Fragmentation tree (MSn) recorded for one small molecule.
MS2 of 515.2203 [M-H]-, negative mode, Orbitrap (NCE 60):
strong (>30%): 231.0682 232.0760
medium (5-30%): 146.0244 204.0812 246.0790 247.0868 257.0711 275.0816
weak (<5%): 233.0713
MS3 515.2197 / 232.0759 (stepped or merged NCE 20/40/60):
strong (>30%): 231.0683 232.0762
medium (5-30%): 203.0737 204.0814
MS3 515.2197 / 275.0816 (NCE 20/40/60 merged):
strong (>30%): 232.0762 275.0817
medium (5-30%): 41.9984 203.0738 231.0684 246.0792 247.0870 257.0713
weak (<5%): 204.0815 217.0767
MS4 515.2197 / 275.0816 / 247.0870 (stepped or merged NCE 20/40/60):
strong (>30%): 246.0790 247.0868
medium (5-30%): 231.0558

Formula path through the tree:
C31H27N6O2-, minus C15H17N5O gives C16H10NO-
C31H27N6O2-, minus C14H16N4 gives C17H11N2O2-, minus CO gives C16H11N2O-
- Empirical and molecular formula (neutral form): C31H28N6O2
- Candidate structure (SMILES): Cn1cnc(Cn2ccc3ccc(CNCc4[nH]c5ccccc5c4C4NC(=O)c5ccc(O)cc54)cc32)c1
